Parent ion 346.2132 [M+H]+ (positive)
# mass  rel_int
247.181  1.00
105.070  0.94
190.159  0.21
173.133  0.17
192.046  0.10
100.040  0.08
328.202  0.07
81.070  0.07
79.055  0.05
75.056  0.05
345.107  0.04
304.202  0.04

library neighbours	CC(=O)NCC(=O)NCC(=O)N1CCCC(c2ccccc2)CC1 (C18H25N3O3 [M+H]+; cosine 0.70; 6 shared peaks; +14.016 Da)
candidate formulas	C10H29FN7O3P (+1.7 ppm), C19H27N3O3 (+2.0 ppm), C12H24FN9O2 (+6.4 ppm); 27 CHNOPSFCl formulas within 10 ppm
formula	C19H27N3O3
fragments	328.202 C19H26N3O2+, 247.181 C15H23N2O+, 190.159 C13H20N+, 173.133 C13H17+, 105.070 C8H9+, 100.040 C4H6NO2+, 81.070 C6H9+, 79.055 C6H7+
smiles	CC(=O)NCC(=O)NCC(=O)NCC1(c2cccc(C)c2)CCCC1
name	2-acetamido-N-[({[1-(3-methylphenyl)cyclopentyl]methyl}carbamoyl)methyl]acetamide
instrument	Bruker timsTOF Pro 2
collision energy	stepped 20/40/60 eV
ccs	186.1
